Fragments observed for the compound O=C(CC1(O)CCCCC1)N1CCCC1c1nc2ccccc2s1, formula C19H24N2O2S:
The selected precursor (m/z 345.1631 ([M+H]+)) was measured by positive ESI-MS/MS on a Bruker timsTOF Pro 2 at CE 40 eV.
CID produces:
70.065 / 14.2 = C4H8N+; 81.070 / 4.1 = C6H9+; 95.086 / 36.3 = C7H11+; 123.081 / 32.5 = C8H11O+; 136.022 / 100.0 = C7H6NS+; 173.030 / 9.3 = C10H7NS+; 175.046 / 2.5 = C10H9NS+; 176.053 / 3.0 = C10H10NS+; 188.054 / 94.3 = C11H10NS+; 192.139 / 4.9 = C12H18NO+; 205.080 / 14.7 = C11H13N2S+; 231.059 / 11.7 = C12H11N2OS+
